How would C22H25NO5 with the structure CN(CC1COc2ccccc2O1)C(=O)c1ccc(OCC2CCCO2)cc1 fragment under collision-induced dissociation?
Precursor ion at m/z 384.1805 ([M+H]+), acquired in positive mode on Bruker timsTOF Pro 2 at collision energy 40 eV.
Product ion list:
strong [over 30%]:
121.0287 [C7H5O2+]
medium [5 to 30%]:
205.0866 [C12H13O3+], 85.0648 [C5H9O+]
weak [up to 5%]:
147.0444 [C9H7O2+], 93.0336 [C6H5O+]
